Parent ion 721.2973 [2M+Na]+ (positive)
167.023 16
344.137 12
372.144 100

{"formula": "C19H19N5O2", "fragments": "372.144 C19H19N5NaO2+", "smiles": "CCOc1ccc2c(c1)CN(C(=O)c1ccccc1-n1cnnn1)CC2", "name": "7-ethoxy-2-[2-(1H-1,2,3,4-tetrazol-1-yl)benzoyl]-1,2,3,4-tetrahydroisoquinoline", "instrument": "Bruker timsTOF Pro 2", "collision_energy": "20/40/60 eV combined", "ccs": "271.0"}
